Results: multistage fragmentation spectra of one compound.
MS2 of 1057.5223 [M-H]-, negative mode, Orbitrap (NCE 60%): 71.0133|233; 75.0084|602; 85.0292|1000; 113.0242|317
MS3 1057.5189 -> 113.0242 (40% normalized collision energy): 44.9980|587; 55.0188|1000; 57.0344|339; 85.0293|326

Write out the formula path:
C52H81O22- -(C47H76O19)-> C5H5O3-
formula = C52H82O22
smiles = CC1OC(OC2C(OC(=O)C34CCC(C)(C)CC3C3=CCC5C6(C)CCC(OC7OC(C(=O)O)C(O)C(O)C7O)C(C)(C)C6CCC5(C)C3(C)CC4O)OC(CO)C2O)C(O)C(O)C1OC1OCC(O)C(O)C1O
